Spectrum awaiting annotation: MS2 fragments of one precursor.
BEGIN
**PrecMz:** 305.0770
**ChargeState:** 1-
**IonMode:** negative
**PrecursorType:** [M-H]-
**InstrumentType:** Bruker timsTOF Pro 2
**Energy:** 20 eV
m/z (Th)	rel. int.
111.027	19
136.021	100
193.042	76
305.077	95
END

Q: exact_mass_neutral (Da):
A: 306.0838
Q: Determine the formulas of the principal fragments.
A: 193.042 C9H6FN2O2-, 136.021 C7H3FNO-, 111.027 C6H7S-
Q: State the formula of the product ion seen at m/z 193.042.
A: C9H6FN2O2-
Q: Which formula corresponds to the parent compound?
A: C15H15FN2O2S
Q: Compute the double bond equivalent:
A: 9
Q: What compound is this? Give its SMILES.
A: O=C(Nc1ccc(F)c(C(=O)NC)c1)c1sccc1CC
Q: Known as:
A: 3-ethyl-N-[4-fluoro-3-(methylcarbamoyl)phenyl]thiophene-2-carboxamide
